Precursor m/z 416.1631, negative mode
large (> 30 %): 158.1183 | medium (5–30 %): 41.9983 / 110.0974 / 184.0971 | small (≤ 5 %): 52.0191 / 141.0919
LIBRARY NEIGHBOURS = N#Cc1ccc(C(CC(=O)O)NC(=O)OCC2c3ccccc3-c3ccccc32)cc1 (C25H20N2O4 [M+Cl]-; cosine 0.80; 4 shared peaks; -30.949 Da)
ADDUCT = [M+Cl]-
FORMULA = C23H27NO4
DIAGNOSTIC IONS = 41.9983 = cyanate
RDBE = 11
GROUPS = carboxylic acid; carbamate; benzene ring
SMILES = CCCCCCC(NC(=O)OCC1c2ccccc2-c2ccccc21)C(=O)O
INSTRUMENT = Orbitrap ID-X, MSn scans merged into one pseudo-MS2
COLLISION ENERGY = NCE 15/20/40/60 merged
